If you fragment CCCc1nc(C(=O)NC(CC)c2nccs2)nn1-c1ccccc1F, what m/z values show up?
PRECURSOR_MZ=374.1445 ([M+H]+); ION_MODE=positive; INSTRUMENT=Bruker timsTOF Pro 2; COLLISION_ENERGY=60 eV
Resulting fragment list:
232.089=35; 163.031=7; 135.036=89; 126.038=100; 123.036=11; 98.007=58; 95.030=12; 86.007=4; 83.030=20
CCS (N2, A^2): 193.2
